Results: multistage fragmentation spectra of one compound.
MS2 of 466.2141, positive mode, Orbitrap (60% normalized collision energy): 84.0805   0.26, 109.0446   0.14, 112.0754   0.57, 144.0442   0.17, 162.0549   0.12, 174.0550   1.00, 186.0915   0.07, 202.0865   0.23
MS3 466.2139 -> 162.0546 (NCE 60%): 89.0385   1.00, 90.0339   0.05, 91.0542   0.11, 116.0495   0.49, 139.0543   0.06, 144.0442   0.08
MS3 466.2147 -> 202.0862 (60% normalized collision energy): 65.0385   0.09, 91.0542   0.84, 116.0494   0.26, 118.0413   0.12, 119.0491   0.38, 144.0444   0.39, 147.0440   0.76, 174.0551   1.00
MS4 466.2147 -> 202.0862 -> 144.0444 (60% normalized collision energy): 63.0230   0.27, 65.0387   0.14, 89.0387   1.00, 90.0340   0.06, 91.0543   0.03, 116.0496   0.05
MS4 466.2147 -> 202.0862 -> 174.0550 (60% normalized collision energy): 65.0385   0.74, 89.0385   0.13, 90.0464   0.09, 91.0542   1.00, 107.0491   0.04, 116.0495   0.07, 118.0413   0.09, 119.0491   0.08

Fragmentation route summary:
C26H29FN3O4+ -(C17H21FN2O2)-> C9H8NO2+
C26H29FN3O4+ -(C14H17FN2O2)-> C12H12NO2+ -(C3H6O)-> C9H6NO+
C26H29FN3O4+ -(C14H17FN2O2)-> C12H12NO2+ -(C2H4)-> C10H8NO2+
Adduct: [M+H]+
Formula: C26H28FN3O4
Smiles: Cc1ccc2c(c1)C(=O)N(CCCC(=O)N1CCC(C(=O)NCc3ccc(F)cc3)CC1)C2=O
